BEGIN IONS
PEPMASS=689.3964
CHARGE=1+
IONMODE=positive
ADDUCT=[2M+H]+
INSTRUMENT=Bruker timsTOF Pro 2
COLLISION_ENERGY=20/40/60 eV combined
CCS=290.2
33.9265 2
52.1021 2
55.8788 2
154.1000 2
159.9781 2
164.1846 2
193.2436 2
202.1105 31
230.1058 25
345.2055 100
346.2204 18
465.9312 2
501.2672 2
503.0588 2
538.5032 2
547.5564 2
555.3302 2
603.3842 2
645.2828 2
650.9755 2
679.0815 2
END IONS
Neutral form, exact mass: 344.1961. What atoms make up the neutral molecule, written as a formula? C17H24N6O2. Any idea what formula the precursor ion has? C34H49N12O4+. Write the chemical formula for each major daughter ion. 202.1105 C10H12N5+. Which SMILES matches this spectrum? N1(c2ccc3nncn3n2)CCC(C(=O)NC2COC(C)(C)C2)CC1.
